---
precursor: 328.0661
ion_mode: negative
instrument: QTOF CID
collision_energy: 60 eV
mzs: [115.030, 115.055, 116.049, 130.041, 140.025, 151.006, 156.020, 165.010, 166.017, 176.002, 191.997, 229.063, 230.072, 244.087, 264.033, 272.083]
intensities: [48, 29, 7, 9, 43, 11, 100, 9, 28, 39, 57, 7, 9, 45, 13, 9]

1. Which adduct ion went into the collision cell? [M-H]-
2. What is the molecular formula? C17H13ClFN3O
3. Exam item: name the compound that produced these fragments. N-(4-chloro-1H-1,3-benzodiazol-2-yl)-1-(2-fluorophenyl)cyclopropane-1-carboxamide
4. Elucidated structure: O=C(Nc1nc2c(Cl)cccc2[nH]1)C1(c2ccccc2F)CC1
